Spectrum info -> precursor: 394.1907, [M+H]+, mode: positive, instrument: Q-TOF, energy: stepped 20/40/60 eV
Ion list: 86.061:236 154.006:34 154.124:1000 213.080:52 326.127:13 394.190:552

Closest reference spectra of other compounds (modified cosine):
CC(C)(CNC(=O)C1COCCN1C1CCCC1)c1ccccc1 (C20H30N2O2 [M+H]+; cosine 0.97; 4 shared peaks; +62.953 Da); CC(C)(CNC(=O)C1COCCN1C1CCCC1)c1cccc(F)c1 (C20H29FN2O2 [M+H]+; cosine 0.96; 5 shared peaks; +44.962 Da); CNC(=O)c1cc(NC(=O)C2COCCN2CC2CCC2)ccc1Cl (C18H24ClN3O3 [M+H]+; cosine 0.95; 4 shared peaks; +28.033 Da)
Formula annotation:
C20H28ClN3O3
Note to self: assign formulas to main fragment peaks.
213.080 C10H14ClN2O+, 154.124 C9H16NO+, 154.006 C7H5ClNO+, 86.061 C4H8NO+
Suggested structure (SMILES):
CCCNC(=O)c1ccc(NC(=O)C2COCCN2CC2CCC2)cc1Cl
